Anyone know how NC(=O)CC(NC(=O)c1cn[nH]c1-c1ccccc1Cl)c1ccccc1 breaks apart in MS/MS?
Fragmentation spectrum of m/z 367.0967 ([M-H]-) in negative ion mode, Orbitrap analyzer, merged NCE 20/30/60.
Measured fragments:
Major (> 30 %): 41.9983 177.0222 184.0512 220.0277 308.0594 367.0966 | Moderate (5–30 %): 58.0296 331.1199
